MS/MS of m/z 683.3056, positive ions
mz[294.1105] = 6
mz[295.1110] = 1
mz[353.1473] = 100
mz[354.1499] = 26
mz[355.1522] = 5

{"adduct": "[2M+Na]+", "formula": "C18H22N2O4", "rdbe": "9", "groups": "amide; alcohol; tertiary amine; benzene ring; piperidine; furan", "smiles": "o1c(CN2CCCC(O)(CC(N)=O)C2)ccc1Oc1ccccc1", "name": "2-{3-hydroxy-1-[(5-phenoxyfuran-2-yl)methyl]piperidin-3-yl}acetamide", "instrument": "Bruker timsTOF Pro 2", "collision_energy": "stepped 20/40/60 eV", "ccs": "244.1"}
